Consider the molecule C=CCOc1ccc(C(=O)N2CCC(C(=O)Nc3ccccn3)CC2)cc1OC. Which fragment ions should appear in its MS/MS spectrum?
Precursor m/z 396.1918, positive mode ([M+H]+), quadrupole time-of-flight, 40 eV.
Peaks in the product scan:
LARGE [30-100%]	191.0709 [C11H11O3+]
MEDIUM [5-30%]	103.0546 [C8H7+] / 122.0366 / 131.0495 [C9H7O+] / 135.0808 [C9H11O+] / 149.0238 [C8H5O3+] / 149.0600 [C9H9O2+] / 151.0395 [C8H7O3+] / 159.0443 [C10H7O2+] / 163.0758 [C10H11O2+]
SMALL [0-5%]	121.0286 [C7H5O2+] / 121.0651 [C8H9O+]
